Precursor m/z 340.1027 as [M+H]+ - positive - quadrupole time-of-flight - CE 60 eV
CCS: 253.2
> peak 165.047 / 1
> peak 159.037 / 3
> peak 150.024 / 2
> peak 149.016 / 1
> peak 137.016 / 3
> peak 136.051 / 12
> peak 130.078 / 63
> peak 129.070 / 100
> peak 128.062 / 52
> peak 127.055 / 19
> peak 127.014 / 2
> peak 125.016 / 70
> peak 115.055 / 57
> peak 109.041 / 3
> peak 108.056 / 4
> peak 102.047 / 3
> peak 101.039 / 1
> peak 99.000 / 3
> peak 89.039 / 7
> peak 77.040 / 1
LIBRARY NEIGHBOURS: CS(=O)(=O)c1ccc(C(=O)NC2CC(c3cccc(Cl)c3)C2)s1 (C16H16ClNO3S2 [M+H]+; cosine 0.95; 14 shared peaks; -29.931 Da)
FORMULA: C16H16ClF2N3O
SMILES: Cn1cc(C(=O)NC2CC(c3ccccc3Cl)C2)c(C(F)F)n1
